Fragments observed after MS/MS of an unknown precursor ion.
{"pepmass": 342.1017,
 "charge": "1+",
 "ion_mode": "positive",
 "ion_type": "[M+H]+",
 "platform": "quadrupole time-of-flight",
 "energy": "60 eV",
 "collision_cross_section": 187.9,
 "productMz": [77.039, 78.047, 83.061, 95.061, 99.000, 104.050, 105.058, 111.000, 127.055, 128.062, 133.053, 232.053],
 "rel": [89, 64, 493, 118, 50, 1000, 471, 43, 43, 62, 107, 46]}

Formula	C18H16ClN3O2
Smiles	Cc1nccn1CC(=O)Nc1ccc(Oc2ccccc2Cl)cc1
